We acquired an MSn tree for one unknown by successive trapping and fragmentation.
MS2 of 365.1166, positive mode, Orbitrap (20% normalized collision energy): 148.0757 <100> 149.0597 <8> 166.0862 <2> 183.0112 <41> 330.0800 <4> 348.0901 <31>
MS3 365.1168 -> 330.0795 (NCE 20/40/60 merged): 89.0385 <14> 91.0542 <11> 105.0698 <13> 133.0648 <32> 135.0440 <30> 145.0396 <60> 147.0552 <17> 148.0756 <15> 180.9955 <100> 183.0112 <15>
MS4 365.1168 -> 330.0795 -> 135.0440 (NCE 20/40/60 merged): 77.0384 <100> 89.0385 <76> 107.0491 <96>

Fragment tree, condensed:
C17H21N2O5S+ -(H5NO)-> C17H16NO4S+ -(C9H9NO2S)-> C8H7O2+
{"adduct": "[M+NH4]+", "formula": "C17H17NO5S", "smiles": "O=C(O)c1cccc(CCNS(=O)(=O)c2ccc3c(c2)CCO3)c1"}
